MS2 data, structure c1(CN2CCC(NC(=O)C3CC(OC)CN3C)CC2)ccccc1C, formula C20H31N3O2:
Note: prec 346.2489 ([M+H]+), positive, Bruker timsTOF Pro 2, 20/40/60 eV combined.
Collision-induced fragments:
67.0419 : 35; 77.0389 : 41; 79.0541 : 41; 82.0653 : 645; 103.0545 : 34; 105.0703 : 405
114.0919 : 640; 188.1438 : 26; 346.2497 : 1000
CCS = 182.9
